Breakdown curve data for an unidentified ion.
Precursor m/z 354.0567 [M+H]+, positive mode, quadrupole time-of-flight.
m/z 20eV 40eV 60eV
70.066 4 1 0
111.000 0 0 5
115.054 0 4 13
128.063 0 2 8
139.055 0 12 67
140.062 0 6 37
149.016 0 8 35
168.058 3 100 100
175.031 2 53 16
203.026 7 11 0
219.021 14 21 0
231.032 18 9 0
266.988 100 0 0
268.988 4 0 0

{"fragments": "266.988 C12H8ClO3S+, 203.026 C12H8ClO+, 175.031 C11H8Cl+, 140.062 C11H8+, 139.055 C11H7+", "formula": "C16H16ClNO4S", "smiles": "O=S(=O)(NC1CCOC1)c1ccc(Oc2ccccc2Cl)cc1", "name": "4-(2-chlorophenoxy)-N-(oxolan-3-yl)benzene-1-sulfonamide"}
